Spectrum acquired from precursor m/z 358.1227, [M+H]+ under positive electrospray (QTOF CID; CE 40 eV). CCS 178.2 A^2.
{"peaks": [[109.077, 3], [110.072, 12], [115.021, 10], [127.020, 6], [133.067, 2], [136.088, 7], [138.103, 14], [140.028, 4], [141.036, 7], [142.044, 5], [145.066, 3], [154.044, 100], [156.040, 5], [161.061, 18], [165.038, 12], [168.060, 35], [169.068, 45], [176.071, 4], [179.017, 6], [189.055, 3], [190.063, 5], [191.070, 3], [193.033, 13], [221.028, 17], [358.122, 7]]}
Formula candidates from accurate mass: C18H19N3O3S (+2.0 ppm), C17H24ClNO3S (-3.1 ppm), C15H18ClF2N5O (-3.8 ppm), C13H26Cl2N3O2P (+4.1 ppm), C14H25ClFNO4S (-6.3 ppm); 85 CHNOPSFCl formulas within 10 ppm. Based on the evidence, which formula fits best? C18H19N3O3S. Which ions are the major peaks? 221.028 C11H9O3S+; 168.060 C7H10N3S+; 161.061 C10H9O2+; 154.044 C6H8N3S+; 138.103 C7H12N3+. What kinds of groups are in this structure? phenol; thioether; benzene ring. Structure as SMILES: CCn1c(SCc2cc(=O)oc3c(C)c(O)ccc23)nnc1C1CC1.
